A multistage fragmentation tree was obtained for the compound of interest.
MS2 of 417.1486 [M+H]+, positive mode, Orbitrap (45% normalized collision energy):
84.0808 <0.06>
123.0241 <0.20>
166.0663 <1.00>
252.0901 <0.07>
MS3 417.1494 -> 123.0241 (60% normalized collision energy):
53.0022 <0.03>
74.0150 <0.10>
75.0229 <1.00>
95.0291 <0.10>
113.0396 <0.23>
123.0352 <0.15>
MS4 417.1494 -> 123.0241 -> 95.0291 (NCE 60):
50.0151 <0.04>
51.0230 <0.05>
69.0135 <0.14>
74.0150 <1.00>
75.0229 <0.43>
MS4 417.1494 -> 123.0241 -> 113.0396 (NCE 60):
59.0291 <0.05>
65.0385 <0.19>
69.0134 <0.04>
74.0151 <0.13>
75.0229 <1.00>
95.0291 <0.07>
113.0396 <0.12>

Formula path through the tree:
C21H23ClFN4O2+ -(C14H19ClN4O)-> C7H4FO+ -(CO)-> C6H4F+
Formula: C21H22ClFN4O2
Smiles: O=C(NCCN1CCC(n2c(=O)[nH]c3cc(Cl)ccc32)CC1)c1ccc(F)cc1
Name: Halopemide
